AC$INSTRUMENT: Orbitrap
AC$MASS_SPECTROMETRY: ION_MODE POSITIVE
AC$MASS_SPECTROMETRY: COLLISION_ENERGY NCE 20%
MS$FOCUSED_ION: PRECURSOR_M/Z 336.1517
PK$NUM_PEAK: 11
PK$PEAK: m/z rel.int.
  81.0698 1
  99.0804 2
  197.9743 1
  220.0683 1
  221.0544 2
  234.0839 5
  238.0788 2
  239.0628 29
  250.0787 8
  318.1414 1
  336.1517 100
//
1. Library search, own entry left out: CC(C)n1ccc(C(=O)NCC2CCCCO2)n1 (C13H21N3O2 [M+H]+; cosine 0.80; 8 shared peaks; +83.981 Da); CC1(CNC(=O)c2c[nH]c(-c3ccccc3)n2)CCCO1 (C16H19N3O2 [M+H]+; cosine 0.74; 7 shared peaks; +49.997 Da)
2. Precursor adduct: [M+H]+
3. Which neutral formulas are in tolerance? C17H19F2N3O2 (-0.3 ppm), C9H23F2N5O4S (+1.6 ppm), C12H25N5O2S2 (-1.6 ppm), C12H20ClF2N7 (+2.2 ppm), C11H25Cl2F2N5 (-3.2 ppm); 22 CHNOPSFCl formulas within 5 ppm
4. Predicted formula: C17H19F2N3O2
5. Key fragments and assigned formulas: 250.0787 C12H10F2N3O+; 234.0839 C12H10F2N3+
6. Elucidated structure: C1COCC(CNC(=O)c2cc(C)n(-c3ccc(F)cc3F)n2)C1
